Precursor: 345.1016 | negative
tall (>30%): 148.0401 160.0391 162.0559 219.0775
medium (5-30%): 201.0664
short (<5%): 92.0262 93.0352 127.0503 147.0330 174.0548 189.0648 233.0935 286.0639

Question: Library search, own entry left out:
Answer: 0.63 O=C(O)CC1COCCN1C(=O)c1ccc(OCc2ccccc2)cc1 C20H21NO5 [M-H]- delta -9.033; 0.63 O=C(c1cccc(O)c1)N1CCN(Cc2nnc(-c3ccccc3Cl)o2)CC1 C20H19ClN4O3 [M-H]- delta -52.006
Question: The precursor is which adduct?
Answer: [M-H]-
Question: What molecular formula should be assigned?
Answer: C18H19ClN2O3
Question: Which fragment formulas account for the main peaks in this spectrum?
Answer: 219.0775 C11H11N2O3-; 162.0559 C9H8NO2-; 148.0401 C8H6NO2-
Question: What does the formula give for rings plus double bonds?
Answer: 10
Question: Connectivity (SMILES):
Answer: c1ccc(Cl)cc1COc1cccc(C(=O)NC2CNCC2O)c1
Question: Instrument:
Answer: Bruker timsTOF Pro 2
Question: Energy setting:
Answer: 40 eV
Question: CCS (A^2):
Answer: 191.8
